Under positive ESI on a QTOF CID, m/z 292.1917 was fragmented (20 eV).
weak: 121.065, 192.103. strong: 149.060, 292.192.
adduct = [M+H]+
neutral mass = 291.1834
precursor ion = C17H26NO3+
fragments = 149.060 C9H9O2+
formula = C17H25NO3
rdbe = 6
groups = amide, benzene ring, morpholine
smiles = C1(CC(C)C)COCCN1C(=O)c1cccc(OCC)c1
